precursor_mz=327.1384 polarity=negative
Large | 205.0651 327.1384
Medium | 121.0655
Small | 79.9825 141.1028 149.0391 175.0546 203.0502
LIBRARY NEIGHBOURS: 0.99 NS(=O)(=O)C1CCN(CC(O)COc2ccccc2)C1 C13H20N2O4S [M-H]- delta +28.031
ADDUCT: [M-H]-
CANDIDATE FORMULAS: C15H24N2O4S (0.0 ppm), C17H25ClO4 (+4.7 ppm), C11H17F5N6 (+6.7 ppm), C12H26Cl2N4O2 (+7.3 ppm), C9H22FN6O4P (+9.9 ppm); 50 CHNOPSFCl formulas within 10 ppm
FORMULA: C15H24N2O4S
SMILES: O(CC(O)CN1CCC(S(N)(=O)=O)C1)c1cc(C)ccc1C
INSTRUMENT: Bruker timsTOF Pro 2
COLLISION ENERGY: 20 eV
CCS: 181.7
